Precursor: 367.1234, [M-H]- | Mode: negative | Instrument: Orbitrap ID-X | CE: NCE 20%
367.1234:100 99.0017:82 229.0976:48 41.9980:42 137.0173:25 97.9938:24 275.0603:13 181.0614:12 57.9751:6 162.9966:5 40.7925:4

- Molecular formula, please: C19H20N4O2S
- Elemental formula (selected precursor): C19H19N4O2S-
- Moieties: amide; lactam; benzene ring; imidazole; thiazole
- Annotated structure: O=C1NCCCN(C(=O)Cc2csc3nccn23)C1Cc1ccccc1
